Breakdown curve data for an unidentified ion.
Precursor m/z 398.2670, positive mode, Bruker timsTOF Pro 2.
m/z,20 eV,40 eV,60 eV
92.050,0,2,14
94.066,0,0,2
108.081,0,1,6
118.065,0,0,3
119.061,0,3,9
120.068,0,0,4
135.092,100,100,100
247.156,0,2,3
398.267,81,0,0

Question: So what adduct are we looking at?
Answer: [M+H]+
Question: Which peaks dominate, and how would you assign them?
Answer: 135.092 C8H11N2+; 92.050 C6H6N+
Question: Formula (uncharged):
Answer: C21H31N7O
Question: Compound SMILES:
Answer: CN(C)c1ccncc1CNC1CCCN(c2cc(N3CCOCC3)ncn2)C1
Question: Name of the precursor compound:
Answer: N,N-dimethyl-3-[({1-[6-(morpholin-4-yl)pyrimidin-4-yl]piperidin-3-yl}amino)methyl]pyridin-4-amine
